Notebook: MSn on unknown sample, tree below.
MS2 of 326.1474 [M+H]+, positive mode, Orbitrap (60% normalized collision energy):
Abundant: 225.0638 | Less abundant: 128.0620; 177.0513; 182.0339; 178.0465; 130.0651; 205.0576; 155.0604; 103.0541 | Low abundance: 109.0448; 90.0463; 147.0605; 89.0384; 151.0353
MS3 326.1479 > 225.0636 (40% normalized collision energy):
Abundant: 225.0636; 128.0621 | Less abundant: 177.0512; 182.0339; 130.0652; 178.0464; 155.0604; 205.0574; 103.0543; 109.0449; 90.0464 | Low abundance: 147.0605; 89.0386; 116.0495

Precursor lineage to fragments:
C16H19F3N3O+ -(C5H11NO)-> C11H8F3N2+
Elemental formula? C16H18F3N3O. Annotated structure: FC(F)(F)c1ccn(-c2ccc(CNC3CCOCC3)cc2)n1. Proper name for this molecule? N-({4-[3-(trifluoromethyl)-1H-pyrazol-1-yl]phenyl}methyl)oxan-4-amine.
